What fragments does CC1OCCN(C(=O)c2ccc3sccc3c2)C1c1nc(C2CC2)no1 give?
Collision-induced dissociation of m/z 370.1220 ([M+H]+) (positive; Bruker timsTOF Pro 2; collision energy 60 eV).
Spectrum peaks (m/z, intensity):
peak_mz <- c(89.039, 133.011, 161.006)
h <- c(10, 100, 41)
assignment <- c(NA, "C8H5S+", "C9H5OS+")
